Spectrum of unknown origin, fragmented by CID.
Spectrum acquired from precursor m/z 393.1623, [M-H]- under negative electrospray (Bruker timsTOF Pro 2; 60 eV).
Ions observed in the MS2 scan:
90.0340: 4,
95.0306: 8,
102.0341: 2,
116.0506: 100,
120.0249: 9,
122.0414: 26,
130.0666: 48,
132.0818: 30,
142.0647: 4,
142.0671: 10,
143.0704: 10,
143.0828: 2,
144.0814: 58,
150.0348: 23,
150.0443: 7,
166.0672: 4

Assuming [M-H]-, subtracting the adduct gives 393.1623 + 1.0073 = 394.1696 Da for the neutral.
Taking C23H23FN2O3 from the 112 candidates at 10 ppm (+0.8 ppm error, RDBE 13).
Fragments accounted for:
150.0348 C11H4N-, loss of C12H18FNO3
144.0814 C10H10N-, loss of C13H12FNO3
142.0647 C10H8N-, loss of C13H14FNO3
132.0818 C9H10N-, loss of C14H12FNO3
130.0666 C9H8N-, loss of C14H14FNO3
122.0414 C7H5FN-, loss of C16H17NO3
120.0249 C7H3FN-, loss of C16H19NO3
116.0506 C8H6N-, loss of C15H16FNO3
95.0306 C6H4F-, loss of C17H18N2O3
Substructures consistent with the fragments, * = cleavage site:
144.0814 *CN1c2ccccc2CC1C
132.0818 *N1c2ccccc2CC1C
130.0666 *N1c2ccccc2CC1C
122.0414 *NCc1ccc(F)c(*)c1
This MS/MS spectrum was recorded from CC1Cc2ccccc2N1Cc1ccoc1C(=O)NCc1ccc(F)c(CO)c1, which has the formula C23H23FN2O3.
